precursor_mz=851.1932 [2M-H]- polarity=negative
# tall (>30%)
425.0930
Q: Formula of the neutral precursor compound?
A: C20H18N4O5S
Q: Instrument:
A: Bruker timsTOF Pro 2
Q: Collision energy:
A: 20 eV
Q: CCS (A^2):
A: 279.8
